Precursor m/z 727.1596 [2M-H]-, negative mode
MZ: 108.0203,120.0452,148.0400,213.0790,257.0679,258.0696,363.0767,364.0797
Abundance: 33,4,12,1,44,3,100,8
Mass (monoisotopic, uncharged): 364.0841. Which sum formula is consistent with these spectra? C15H16N4O5S. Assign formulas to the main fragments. 363.0767 C15H15N4O5S-, 257.0679 C12H9N4O3-, 148.0400 C8H6NO2-, 120.0452 C7H6NO-, 108.0203 C4H2N3O-. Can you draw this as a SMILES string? CS(=O)(=O)CCn1ccc(NC(=O)Cn2c(=O)oc3ccccc32)n1. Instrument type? Bruker timsTOF Pro 2. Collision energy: 20/40/60 eV combined. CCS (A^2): 248.4.
